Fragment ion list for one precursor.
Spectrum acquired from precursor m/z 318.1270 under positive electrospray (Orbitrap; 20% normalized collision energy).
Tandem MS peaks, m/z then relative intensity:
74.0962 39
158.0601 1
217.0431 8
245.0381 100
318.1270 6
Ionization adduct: [M+H]+
Determine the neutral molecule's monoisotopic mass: 317.1198
Which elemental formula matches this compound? C16H19N3O2S
Canonical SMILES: CCN(CC)C(=O)CSc1nc(=O)cc(-c2ccccc2)[nH]1
